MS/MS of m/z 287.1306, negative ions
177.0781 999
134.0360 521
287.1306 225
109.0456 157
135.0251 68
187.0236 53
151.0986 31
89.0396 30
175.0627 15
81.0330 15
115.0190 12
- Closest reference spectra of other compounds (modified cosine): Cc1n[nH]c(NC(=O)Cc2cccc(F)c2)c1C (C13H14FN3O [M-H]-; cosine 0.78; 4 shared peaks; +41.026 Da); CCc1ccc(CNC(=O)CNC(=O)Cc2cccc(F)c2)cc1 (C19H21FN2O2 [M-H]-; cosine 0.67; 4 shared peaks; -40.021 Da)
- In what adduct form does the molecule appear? [M-H]-
- Write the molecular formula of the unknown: C15H17FN4O
- Composition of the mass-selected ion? C15H16FN4O-
- What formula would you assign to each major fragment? 177.0781 C8H9N4O-; 134.0360 C6H4N3O-; 109.0456 C7H6F-
- Best-matching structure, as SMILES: O=C(Cc1cccc(F)c1)Nc1cn[nH]c1C1CCNC1
- Instrument: Orbitrap ID-X, MSn scans merged into one pseudo-MS2
- CE: NCE 20/30/40/60 merged
